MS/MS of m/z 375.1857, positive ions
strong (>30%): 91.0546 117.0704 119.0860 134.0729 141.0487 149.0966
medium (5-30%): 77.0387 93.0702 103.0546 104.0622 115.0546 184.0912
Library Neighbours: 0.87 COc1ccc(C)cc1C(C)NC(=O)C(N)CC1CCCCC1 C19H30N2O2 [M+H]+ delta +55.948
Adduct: [M+H]+
Neutral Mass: 374.1776
Formula: C19H26N4O2S
Fragments: 149.0966 C10H13O+; 141.0487 C6H9N2S+; 134.0729 C7H8N3+; 119.0860 C9H11+; 117.0704 C9H9+; 115.0546 C9H7+; 103.0546 C8H7+; 91.0546 C7H7+
Smiles: COc1ccc(C)cc1C(C)NC(=O)N1CCN(c2nc(C)cs2)CC1
Instrument: Bruker timsTOF Pro 2
Collision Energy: 60 eV
Ccs: 180.5
